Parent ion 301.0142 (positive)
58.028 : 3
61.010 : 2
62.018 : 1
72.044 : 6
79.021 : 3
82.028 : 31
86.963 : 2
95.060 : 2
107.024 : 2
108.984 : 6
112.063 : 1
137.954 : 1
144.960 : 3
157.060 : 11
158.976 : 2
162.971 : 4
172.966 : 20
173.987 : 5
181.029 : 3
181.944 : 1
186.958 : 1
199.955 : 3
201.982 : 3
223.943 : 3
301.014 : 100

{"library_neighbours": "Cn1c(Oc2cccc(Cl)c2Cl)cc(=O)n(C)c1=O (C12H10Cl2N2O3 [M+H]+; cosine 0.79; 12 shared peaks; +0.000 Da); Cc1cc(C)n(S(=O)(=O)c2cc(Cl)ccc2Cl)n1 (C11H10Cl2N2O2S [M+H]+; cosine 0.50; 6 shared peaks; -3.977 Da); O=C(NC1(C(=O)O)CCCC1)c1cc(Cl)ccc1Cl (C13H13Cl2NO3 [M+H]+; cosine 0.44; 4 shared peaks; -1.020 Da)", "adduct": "[M+H]+", "formula": "C12H10Cl2N2O3", "fragments": "162.971 C6H5Cl2O+; 157.060 C6H9N2O3+; 108.984 C6H2Cl+", "smiles": "Cn1c(Oc2ccc(Cl)c(Cl)c2)cc(=O)n(C)c1=O", "instrument": "Orbitrap ID-X", "collision_energy": "NCE 20/60 merged"}
